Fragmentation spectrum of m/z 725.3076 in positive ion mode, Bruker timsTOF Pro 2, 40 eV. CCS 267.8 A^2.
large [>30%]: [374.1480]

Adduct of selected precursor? [2M+Na]+
Neutral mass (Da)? 351.1583
Provide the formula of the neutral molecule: C20H21N3O3
Main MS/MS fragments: 374.1480 C20H21N3NaO3+
